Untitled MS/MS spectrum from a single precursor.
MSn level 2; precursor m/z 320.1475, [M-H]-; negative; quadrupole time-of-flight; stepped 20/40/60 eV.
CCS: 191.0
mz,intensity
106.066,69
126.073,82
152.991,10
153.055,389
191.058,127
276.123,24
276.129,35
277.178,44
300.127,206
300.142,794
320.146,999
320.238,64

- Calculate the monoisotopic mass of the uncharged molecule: 321.1552
- Best-matching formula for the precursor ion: C15H21F3NO3-
- Which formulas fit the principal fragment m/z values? 300.142 C15H20F2NO3-; 153.055 C8H9O3-; 126.073 C7H9FN-; 106.066 C7H8N-
- Peak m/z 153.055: C8H9O3-
- Losses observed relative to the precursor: FH (hydrogen fluoride) to 300.142
- What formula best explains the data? C15H22F3NO3
- Rings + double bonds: 4
- Detected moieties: carboxylic acid; amide; trifluoromethyl
- Which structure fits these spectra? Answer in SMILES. C1(C(=O)N(CC2CCC2)CC(F)(F)F)CCC(C(=O)O)CC1
